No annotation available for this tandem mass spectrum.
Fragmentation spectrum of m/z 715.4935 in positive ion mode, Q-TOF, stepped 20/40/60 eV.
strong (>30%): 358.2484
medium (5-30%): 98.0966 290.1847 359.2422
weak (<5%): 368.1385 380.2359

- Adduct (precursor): [2M+H]+
- Formula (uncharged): C21H31N3O2
- Which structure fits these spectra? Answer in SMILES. Cc1ccc(NC2COC3(CCC3)C2)cc1NC(=O)CN1CCCCC1
- Compound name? N-[2-methyl-5-({5-oxaspiro[3.4]octan-7-yl}amino)phenyl]-2-(piperidin-1-yl)acetamide
